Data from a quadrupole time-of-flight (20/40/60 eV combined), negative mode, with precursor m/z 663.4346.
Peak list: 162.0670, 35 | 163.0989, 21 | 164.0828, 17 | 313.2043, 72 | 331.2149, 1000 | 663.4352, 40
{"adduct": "[2M-H]-", "formula": "C18H28N4O2", "groups": "amide, alcohol", "smiles": "CC1(C)CCC(=CC(=O)NCC2CC(c3nnc[nH]3)CC2O)CC1", "name": "2-(4,4-dimethylcyclohexylidene)-N-{[(1S,2S,4R)-2-hydroxy-4-(4H-1,2,4-triazol-3-yl)cyclopentyl]methyl}acetamide"}
